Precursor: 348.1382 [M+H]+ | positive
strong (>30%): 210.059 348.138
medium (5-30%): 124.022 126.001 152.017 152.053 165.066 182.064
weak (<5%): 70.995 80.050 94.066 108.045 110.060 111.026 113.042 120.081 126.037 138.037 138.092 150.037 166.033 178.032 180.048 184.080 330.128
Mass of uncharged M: 347.1304. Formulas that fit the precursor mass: C10H27ClN5O2PS (-0.7 ppm), C9H23ClFN7O2S (+0.8 ppm), C17H21N3O3S (+1.6 ppm), C15H20F3N3OS (+8.7 ppm); 72 CHNOPSFCl formulas within 10 ppm. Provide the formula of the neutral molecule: C17H21N3O3S. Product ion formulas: 210.059 C10H12NO2S+, 182.064 C9H12NOS+, 165.066 C8H9N2O2+, 152.053 C8H10NS+, 152.017 C7H6NOS+, 138.037 C7H8NS+, 126.001 C5H4NOS+, 124.022 C6H6NS+. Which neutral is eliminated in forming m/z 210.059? C7H10N2O. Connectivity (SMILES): C(c1cccc(=O)[nH]1)N(C)C(=O)c1sc(C2CCCOC2)nc1C. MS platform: Bruker timsTOF Pro 2. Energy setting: stepped 20/40/60 eV. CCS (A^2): 188.0.
